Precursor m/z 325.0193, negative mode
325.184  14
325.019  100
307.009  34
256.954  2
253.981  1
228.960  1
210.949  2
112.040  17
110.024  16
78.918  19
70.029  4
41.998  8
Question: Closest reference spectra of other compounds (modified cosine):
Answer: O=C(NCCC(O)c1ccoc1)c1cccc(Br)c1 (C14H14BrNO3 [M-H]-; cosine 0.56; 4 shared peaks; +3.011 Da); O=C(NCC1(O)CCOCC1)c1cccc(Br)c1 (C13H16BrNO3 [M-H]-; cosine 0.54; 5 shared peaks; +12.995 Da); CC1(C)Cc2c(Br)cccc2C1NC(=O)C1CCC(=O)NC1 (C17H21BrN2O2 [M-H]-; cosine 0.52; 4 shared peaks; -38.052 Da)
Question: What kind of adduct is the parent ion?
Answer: [M-H]-
Question: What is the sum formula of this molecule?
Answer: C13H15BrN2O3
Question: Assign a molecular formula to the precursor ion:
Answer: C13H14BrN2O3-
Question: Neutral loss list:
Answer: H2O (water) to 307.009
Question: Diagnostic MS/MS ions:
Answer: 78.918 = bromide, 41.998 = cyanate
Question: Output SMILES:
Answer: COc1cc(Br)cc(CNC(=O)C2CC2C(N)=O)c1
Question: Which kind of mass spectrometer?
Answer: Orbitrap ID-X
Question: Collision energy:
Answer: NCE 20
